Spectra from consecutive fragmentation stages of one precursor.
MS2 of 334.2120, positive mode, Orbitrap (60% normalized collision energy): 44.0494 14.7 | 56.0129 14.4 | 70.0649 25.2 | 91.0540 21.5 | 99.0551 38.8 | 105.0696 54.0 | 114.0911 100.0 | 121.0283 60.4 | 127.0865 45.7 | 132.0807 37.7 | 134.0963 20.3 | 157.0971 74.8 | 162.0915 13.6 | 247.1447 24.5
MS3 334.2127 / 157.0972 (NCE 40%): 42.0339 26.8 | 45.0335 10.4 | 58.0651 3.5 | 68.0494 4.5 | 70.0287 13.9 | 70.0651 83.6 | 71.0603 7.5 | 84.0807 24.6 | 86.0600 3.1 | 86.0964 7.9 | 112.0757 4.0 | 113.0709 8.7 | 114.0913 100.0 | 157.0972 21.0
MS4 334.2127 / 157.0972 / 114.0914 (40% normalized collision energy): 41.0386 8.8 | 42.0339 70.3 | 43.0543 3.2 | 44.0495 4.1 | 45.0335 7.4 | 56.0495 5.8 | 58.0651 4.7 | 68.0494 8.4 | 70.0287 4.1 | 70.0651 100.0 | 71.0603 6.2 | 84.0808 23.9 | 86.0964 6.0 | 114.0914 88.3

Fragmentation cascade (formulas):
C18H28N3O3+, minus C11H15NO gives C7H13N2O2+, minus CHNO gives C6H12NO+
Precursor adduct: [M+H]+. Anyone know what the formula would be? C18H27N3O3. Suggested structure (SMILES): O=C(NCCN1CCOCC1)N1CCCOC(c2ccccc2)C1.
